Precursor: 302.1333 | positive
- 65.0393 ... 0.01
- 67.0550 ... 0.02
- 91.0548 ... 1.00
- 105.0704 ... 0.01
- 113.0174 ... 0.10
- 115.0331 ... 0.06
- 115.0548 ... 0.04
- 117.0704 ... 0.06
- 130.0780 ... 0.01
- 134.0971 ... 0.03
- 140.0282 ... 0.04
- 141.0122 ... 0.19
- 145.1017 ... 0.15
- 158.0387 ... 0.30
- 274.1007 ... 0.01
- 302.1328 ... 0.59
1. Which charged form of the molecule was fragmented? [M+H]+
2. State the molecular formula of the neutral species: C16H19N3OS
3. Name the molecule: 2-(5-methyl-1,3,4-thiadiazol-2-yl)-N-[(1-phenylcyclobutyl)methyl]acetamide
4. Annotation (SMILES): c1ccccc1C1(CNC(=O)Cc2nnc(C)s2)CCC1
5. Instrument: Bruker timsTOF Pro 2
6. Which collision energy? stepped 20/40/60 eV
